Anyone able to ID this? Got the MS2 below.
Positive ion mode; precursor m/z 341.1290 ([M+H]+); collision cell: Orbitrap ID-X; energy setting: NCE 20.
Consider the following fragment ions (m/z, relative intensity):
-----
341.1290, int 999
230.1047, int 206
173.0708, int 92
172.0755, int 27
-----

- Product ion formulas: 230.1047 C13H14N2O2+, 173.0708 C10H9N2O+
- Formula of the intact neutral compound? C19H17FN2O3
- Count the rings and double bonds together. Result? 12
- Structure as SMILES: CC(Oc1ccccc1F)C(=O)NCc1cncc(-c2ccco2)c1
